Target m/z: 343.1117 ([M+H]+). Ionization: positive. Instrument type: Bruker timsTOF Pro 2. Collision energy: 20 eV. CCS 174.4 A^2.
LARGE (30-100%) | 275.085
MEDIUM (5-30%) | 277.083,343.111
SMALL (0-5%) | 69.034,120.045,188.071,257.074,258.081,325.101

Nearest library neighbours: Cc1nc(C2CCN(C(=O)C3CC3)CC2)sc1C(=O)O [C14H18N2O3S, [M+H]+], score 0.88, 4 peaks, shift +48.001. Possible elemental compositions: C8H14ClF3N10 (+0.2 ppm), C18H18N2O3S (+1.8 ppm), C16H20F2N2S2 (+2.4 ppm), C15H16F2N2O5 (+5.0 ppm), C13H22ClF2N2O2P (-9.1 ppm); 87 CHNOPSFCl formulas within 10 ppm. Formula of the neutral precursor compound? C18H18N2O3S. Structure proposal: CS(=O)c1ccc(NC(=O)c2cccc(NC(=O)C3CC3)c2)cc1.
